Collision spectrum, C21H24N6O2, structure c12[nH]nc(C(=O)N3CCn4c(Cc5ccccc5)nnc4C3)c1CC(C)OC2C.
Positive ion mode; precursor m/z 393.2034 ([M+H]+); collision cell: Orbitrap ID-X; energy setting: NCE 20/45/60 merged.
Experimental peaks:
strong (>30%): 215.1293 197.0921 393.2031 135.0553 153.0659
medium (5-30%): 67.0178 190.0976 172.0871 44.0496 179.0818 91.0543 56.0495
weak (<5%): 144.0809 118.0652 95.0492 160.0870
